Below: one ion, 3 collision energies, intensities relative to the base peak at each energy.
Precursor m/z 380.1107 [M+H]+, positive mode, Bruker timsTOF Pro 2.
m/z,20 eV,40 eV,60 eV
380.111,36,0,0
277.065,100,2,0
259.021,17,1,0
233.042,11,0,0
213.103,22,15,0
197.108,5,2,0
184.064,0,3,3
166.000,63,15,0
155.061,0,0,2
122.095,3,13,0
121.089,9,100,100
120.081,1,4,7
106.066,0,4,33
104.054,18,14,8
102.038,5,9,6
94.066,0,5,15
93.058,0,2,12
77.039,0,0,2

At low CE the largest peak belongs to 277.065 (C13H13N2O3S+); by high CE, 121.089 (C8H11N+) is largest.
1. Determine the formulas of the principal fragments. 277.065 C13H13N2O3S+, 233.042 C8H13N2O2S2+, 213.103 C13H13N2O+, 166.000 C4H8NO2S2+, 121.089 C8H11N+, 106.066 C7H8N+, 104.054 C4H10NS+, 94.066 C6H8N+
2. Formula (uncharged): C17H21N3O3S2
3. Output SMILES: CCc1cccc(NC(=O)c2cc(S(=O)(=O)N3CCSCC3)c[nH]2)c1
